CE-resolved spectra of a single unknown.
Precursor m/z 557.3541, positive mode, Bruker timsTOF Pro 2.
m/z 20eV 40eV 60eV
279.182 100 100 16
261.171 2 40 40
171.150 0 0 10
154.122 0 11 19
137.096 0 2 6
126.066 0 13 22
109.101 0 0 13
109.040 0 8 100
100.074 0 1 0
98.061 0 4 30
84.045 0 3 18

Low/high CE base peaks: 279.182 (C14H23N4O2+) / 109.040 (C5H5N2O+).
How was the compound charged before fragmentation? [2M+H]+
Which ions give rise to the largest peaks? 279.182 C14H23N4O2+, 261.171 C14H21N4O+, 126.066 C5H8N3O+, 109.101 C8H13+, 109.040 C5H5N2O+, 98.061 C5H8NO+, 84.045 C4H6NO+
Suggest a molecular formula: C14H22N4O2
Any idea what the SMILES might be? Cc1c[nH]nc1C(=O)NC1CCC(=O)NC1C(C)(C)C
